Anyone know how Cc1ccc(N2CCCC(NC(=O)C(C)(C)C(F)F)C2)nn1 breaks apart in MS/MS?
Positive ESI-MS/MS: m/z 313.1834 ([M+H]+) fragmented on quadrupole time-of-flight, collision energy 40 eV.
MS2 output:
93.0512	6
95.0611	3
110.0719	5
122.0722	31
134.0732	6
148.0877	29
176.1189	100
194.1295	4
204.1202	19
219.1246	2
313.1843	20
Ion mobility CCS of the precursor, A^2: 167.3
